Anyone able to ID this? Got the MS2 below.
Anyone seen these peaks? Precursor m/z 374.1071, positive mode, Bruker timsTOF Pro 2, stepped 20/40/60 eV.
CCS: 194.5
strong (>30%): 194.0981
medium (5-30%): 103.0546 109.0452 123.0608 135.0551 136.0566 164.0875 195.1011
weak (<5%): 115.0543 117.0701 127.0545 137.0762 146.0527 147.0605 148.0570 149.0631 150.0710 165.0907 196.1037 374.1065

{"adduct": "[M+H]+", "formula": "C19H17ClFN3O2", "smiles": "Fc1cccc(C2CN(Cc3nc(-c4cccc(Cl)c4)no3)CCO2)c1"}
